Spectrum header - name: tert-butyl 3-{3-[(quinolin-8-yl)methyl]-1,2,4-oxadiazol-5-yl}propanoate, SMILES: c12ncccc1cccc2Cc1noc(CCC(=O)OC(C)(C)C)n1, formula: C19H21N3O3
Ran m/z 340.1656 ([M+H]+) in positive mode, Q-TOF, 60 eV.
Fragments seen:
167.0609: 1000; 157.0766: 775; 142.0657: 699 = C10H8N+; 140.0500: 669 = C10H6N+; 184.0875: 497 = C11H10N3+; 130.0656: 322 = C9H8N+; 128.0500: 191 = C9H6N+; 156.0448: 178; 158.0603: 153; 129.0573: 146 = C9H7N+; 183.0798: 121; 166.0528: 121; 155.0607: 82; 115.0545: 73; 116.0504: 63; 185.0709: 54; 113.0388: 36 = C9H5+; 73.0288: 26 = C3H5O2+
